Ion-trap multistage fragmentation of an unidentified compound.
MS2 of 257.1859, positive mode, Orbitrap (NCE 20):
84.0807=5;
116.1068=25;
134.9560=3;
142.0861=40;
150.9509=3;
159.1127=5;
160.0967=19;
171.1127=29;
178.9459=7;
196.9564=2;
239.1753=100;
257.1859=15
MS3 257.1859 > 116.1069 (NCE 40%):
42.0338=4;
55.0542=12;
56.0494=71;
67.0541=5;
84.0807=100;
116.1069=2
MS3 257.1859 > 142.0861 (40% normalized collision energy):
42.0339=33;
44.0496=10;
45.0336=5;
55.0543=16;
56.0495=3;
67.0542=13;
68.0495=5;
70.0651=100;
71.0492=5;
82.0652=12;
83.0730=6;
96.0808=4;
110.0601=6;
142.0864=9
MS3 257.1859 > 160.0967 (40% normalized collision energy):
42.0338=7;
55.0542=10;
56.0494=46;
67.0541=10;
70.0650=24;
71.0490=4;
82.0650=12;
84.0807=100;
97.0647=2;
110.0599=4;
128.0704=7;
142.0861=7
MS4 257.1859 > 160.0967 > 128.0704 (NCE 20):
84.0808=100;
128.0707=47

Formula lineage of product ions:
C13H25N2O3+ -(C7H11NO2)-> C6H14NO+
C13H25N2O3+ -(C6H13NO)-> C7H12NO2+
Adduct	[M+H]+
Formula	C13H24N2O3
Smiles	C(CNC(=O)N1CCCC(OC)C1)C1(O)CCC1
